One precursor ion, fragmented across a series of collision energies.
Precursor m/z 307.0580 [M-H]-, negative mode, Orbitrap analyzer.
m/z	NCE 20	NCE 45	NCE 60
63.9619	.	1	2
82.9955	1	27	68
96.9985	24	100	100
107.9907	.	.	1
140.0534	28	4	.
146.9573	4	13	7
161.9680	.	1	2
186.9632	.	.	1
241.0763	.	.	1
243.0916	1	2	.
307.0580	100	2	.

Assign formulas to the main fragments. 82.9955 C4H3S-. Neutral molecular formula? C14H16N2O2S2. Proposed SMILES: CCCN=C(NS(=O)(=O)c1cccs1)c1ccccc1.
